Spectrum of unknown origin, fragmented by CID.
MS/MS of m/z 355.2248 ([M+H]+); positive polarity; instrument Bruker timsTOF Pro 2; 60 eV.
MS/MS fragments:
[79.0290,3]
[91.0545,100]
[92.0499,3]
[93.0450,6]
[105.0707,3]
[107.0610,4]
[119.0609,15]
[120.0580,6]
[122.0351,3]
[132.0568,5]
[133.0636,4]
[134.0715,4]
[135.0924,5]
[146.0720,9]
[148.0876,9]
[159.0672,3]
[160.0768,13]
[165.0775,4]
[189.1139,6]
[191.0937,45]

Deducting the [M+H]+ adduct from the precursor gives 355.2248 - 1.0073 = 354.2175 Da.
Filtering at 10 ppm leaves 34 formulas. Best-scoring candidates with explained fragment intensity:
C16H27FN6O2 -1.2 ppm, 99%
C19H26N6O +2.0 ppm, 100%
C17H31N4O2P -2.7 ppm, 99%
C18H30N2O5 +5.8 ppm, 90%
C16H30N6OS -7.5 ppm, 99%
Rather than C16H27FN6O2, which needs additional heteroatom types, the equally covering C19H26N6O is selected (+2.0 ppm, RDBE 10).
Fragment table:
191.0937 C9H11N4O+, loss of C10H16N2
148.0876 C8H10N3+, loss of C11H17N3O
146.0720 C8H8N3+, loss of C11H19N3O
119.0609 C7H7N2+, loss of C12H20N4O
91.0545 C7H7+, loss of C12H20N6O; benzyl/tropylium
Fragmentation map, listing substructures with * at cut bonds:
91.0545 *Cc1ccccc1
Best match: 6-(4-{2-[benzyl(methyl)amino]ethyl}piperazin-1-yl)pyrazine-2-carboxamide (C19H26N6O), SMILES CN(CCN1CCN(c2cncc(C(N)=O)n2)CC1)Cc1ccccc1
